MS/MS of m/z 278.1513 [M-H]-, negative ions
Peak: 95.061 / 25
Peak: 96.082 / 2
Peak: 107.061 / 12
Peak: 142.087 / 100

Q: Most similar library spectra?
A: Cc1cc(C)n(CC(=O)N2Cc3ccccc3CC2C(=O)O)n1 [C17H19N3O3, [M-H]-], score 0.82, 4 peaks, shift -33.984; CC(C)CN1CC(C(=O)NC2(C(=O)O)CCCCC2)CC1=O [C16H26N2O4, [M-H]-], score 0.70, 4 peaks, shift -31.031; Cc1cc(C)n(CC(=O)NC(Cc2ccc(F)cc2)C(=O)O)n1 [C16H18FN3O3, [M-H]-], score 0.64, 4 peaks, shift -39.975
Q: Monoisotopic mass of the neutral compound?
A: 279.1583
Q: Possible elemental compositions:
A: C14H21N3O3 (+1.0 ppm), C12H23F2N3S (+1.8 ppm), C11H22FN3O4 (-3.1 ppm), C9H22ClN7O (+4.1 ppm), C12H20F3N3O (+9.8 ppm); 11 CHNOPSFCl formulas within 10 ppm
Q: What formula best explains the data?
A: C14H21N3O3
Q: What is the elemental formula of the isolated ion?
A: C14H20N3O3-
Q: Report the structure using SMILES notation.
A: Cc1cc(C)n(CC(=O)NC2(C(=O)O)CCCCC2)n1
Q: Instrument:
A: Bruker timsTOF Pro 2
Q: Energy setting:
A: 60 eV
Q: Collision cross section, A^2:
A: 171.3
